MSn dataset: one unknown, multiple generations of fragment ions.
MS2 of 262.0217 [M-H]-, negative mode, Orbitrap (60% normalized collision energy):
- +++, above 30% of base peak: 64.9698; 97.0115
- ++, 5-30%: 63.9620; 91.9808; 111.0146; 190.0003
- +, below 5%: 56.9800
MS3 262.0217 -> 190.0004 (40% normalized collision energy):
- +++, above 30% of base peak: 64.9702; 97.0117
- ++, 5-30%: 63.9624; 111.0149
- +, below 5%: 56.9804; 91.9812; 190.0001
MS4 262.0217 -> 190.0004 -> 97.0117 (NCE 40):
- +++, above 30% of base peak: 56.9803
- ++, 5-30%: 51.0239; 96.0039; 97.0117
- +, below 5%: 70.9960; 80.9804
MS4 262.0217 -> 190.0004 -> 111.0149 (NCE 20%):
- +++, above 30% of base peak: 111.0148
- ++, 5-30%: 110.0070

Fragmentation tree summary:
C9H12NO4S2- -(C3H4O2)-> C6H8NO2S2- -(CH3NO2S)-> C5H5S-
formula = C9H13NO4S2
smiles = Cc1ccc(S(=O)(=O)N(C)CCC(=O)O)s1
